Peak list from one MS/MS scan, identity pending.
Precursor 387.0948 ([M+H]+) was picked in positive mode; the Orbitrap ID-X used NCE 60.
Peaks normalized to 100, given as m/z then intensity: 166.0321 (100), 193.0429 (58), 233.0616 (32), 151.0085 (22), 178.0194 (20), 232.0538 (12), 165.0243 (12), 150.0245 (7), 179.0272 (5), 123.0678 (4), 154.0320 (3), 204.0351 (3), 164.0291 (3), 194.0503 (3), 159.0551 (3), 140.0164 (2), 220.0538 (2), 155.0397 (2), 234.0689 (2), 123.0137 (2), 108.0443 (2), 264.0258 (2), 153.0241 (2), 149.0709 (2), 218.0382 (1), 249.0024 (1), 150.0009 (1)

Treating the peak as [M+H]+ leaves a neutral of 387.0948 - 1.0073 = 386.0875 Da.
At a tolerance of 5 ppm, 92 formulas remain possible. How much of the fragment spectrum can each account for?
C10H20ClFN8OS2 +0.3 ppm, 77%
C13H21F2N2O5PS -0.4 ppm, 98%
C12H17F3N4O5S +0.9 ppm, 95%
C18H18N4O2S2 +1.1 ppm, 100%
C15H19FN4O3S2 -1.9 ppm, 100%
Tied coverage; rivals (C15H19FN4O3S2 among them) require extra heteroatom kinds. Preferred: C18H18N4O2S2, +1.1 ppm, RDBE 12.
Proposed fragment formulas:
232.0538 C11H10N3OS+, loss of C7H9NOS
193.0429 C9H9N2OS+, loss of C9H10N2OS
178.0194 C8H6N2OS+, loss of C10H13N2OS
166.0321 C8H8NOS+, loss of C10H11N3OS
165.0243 C8H7NOS+, loss of C10H12N3OS
Record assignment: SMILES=COc1ccc2c(c1)SCC(NNC1=Nc3ccc(OC)cc3SC1)=N2; formula=C18H18N4O2S2
